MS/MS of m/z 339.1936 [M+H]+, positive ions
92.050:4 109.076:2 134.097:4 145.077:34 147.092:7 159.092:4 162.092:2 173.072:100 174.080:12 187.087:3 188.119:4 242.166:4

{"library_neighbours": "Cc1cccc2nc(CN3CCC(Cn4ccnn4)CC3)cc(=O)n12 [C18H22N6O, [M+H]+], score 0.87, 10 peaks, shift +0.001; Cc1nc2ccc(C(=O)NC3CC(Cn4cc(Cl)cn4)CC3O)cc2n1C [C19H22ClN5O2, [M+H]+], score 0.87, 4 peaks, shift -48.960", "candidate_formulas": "C10H24ClFN10 (+1.6 ppm), C17H26F4O2 (-1.7 ppm), C18H22N6O (+2.4 ppm); 35 CHNOPSFCl formulas within 10 ppm", "formula": "C18H22N6O", "fragments": "242.166 C15H20N3+; 188.119 C11H14N3+; 187.087 C11H11N2O+; 173.072 C10H9N2O+; 147.092 C9H11N2+; 145.077 C9H9N2+", "smiles": "C1C(Cn2ccnn2)CCCN1Cc1cc(=O)n2c(C)cccc2n1", "instrument": "Bruker timsTOF Pro 2", "collision_energy": "40 eV", "ccs": "176.0"}
